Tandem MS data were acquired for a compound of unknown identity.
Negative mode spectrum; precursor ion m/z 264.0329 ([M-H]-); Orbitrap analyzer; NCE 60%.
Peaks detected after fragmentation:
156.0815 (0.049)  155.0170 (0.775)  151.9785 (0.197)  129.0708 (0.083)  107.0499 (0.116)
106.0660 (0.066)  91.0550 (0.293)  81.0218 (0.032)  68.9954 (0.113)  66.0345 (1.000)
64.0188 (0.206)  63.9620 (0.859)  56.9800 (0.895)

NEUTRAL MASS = 265.0409
FORMULA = C12H11NO4S
RDBE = 8
SMILES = Cc1ccc(S(=O)(=O)n2ccc(C(=O)O)c2)cc1
